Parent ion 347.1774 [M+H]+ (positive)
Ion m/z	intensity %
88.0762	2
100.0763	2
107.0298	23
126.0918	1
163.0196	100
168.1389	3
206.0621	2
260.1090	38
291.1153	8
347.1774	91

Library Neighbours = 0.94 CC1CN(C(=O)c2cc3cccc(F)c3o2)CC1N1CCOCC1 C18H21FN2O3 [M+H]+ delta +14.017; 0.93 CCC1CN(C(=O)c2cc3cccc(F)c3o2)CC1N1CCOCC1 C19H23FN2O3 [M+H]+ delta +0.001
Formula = C19H23FN2O3
Fragments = 291.1153 C15H16FN2O3+, 260.1090 C15H15FNO2+, 168.1389 C10H18NO+, 163.0196 C9H4FO2+, 107.0298 C7H4F+
Smiles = CCC1CN(C(=O)c2cc3cc(F)ccc3o2)CC1N1CCOCC1
Instrument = Bruker timsTOF Pro 2
Collision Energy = 20/40/60 eV combined
Ccs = 180.8
